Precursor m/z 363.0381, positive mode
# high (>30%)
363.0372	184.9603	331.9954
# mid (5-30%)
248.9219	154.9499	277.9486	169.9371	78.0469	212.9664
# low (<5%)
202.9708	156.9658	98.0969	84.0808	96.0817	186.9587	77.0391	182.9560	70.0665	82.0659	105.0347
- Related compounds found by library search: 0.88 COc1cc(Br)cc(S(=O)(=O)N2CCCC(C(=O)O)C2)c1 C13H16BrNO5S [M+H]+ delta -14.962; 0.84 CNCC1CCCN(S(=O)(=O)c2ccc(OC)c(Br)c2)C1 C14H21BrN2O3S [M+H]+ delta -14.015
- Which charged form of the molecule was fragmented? [M+H]+
- Which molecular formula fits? C13H19BrN2O3S
- What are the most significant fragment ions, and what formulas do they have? 331.9954 C12H15BrNO3S+; 277.9486 C8H9BrNO3S+; 248.9219 C7H6BrO3S+; 184.9603 C7H6BrO+; 154.9499 C6H4Br+
- Which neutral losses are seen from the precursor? CH5N (methylamine) to 331.9954
- Rings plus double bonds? 5
- What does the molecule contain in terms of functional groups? methoxy; secondary amine; sulfonamide; benzene ring; pyrrolidine; aryl bromide
- Identify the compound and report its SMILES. CNCC1CCCN1S(=O)(=O)c1ccc(Br)c(OC)c1
- Which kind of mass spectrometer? Bruker timsTOF Pro 2
- CE: 20/40/60 eV combined
- CCS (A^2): 177.2
